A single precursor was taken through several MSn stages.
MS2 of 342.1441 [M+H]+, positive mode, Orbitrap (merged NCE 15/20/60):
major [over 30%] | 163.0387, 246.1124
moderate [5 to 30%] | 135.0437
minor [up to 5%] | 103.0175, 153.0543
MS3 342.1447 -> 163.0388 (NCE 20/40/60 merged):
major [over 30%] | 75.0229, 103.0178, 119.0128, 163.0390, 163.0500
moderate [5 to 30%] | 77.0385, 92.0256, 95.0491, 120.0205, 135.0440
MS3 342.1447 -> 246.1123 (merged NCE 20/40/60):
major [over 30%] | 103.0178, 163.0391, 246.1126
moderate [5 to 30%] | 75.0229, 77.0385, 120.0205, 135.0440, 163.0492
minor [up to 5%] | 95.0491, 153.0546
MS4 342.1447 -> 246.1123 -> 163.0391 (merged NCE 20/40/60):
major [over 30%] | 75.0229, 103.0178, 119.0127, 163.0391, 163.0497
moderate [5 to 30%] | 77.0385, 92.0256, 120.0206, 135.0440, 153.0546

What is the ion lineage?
C18H20N3O4+ -(C9H13N3O)-> C9H7O3+
C18H20N3O4+ -(C4H4N2O)-> C14H16NO3+ -(C5H9N)-> C9H7O3+
Formula: C18H19N3O4
Smiles: COC(=O)c1ccc(C(=O)N2CCCC(Oc3ncccn3)C2)cc1
